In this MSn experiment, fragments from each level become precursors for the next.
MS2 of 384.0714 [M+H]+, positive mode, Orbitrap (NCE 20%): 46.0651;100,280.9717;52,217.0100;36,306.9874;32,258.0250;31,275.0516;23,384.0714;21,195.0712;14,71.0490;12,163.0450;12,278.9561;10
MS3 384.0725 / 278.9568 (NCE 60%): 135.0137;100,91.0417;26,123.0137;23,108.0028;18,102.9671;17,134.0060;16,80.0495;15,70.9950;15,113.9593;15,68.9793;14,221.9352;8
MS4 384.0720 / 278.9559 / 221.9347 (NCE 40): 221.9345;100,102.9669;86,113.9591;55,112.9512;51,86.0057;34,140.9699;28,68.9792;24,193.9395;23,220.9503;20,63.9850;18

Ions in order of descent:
C12H22N3O5S3+, minus C5H15NO gives C7H7N2O4S3+, minus C2H3NO gives C5H4NO3S3+
1. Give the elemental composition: C12H21N3O5S3
2. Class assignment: Organoheterocyclic compounds / Thienothiazines
3. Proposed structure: CCNC1CN(CCCOC)S(=O)(=O)c2sc(S(N)(=O)=O)cc21
4. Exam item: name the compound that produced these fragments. Brinzolamide
